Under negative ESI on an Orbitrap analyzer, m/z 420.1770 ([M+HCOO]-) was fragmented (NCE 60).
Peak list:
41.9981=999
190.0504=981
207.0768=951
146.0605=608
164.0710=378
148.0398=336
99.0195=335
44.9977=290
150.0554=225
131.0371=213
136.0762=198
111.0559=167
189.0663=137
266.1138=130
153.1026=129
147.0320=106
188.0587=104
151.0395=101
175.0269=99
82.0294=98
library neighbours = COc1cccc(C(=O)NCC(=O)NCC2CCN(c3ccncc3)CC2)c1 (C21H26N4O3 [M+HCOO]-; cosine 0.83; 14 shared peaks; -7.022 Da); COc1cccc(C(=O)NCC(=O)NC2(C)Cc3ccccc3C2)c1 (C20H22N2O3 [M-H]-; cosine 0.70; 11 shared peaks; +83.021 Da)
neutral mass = 375.1794
formula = C19H25N3O5
fragments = 207.0768 C10H11N2O3-, 190.0504 C10H8NO3-, 164.0710 C9H10NO2-, 146.0605 C9H8NO-, 41.9981 CNO-
diagnostic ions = 41.9981 = cyanate
rdbe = 9
smiles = COc1cccc(C(=O)NCC(=O)NC2CCC(=O)NC2C2CCCO2)c1
name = 2-[(3-methoxyphenyl)formamido]-N-[6-oxo-2-(oxolan-2-yl)piperidin-3-yl]acetamide
